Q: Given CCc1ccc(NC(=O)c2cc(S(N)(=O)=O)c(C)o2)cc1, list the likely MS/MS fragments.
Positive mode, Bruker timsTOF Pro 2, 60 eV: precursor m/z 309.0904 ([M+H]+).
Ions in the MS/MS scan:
• 68.997[25]
• 77.039[54] "C6H5+"
• 79.018[26] "C5H3O+"
• 79.055[17] "C6H7+"
• 91.055[19] "C7H7+"
• 93.070[20] "C7H9+"
• 96.082[13]
• 99.001[13]
• 103.055[16] "C8H7+"
• 105.070[10] "C8H9+"
• 106.066[11] "C7H8N+"
• 120.081[13] "C8H10N+"
• 123.008[100]
• 154.989[10]
• 170.975[44] "C6H3O4S+"
• 188.002[22] "C6H6NO4S+"
Collision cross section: 177.4
